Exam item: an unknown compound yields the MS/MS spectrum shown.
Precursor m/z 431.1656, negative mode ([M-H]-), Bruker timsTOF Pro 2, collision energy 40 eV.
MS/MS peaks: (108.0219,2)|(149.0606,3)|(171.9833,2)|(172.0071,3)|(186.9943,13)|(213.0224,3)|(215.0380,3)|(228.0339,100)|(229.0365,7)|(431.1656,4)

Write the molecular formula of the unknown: C22H28N2O5S. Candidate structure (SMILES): O=S(=O)(NCc1ccccc1CN1CCC(O)CC1)c1cccc2c1OCCCO2. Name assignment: N-({2-[(4-hydroxypiperidin-1-yl)methyl]phenyl}methyl)-3,4-dihydro-2H-1,5-benzodioxepine-6-sulfonamide.
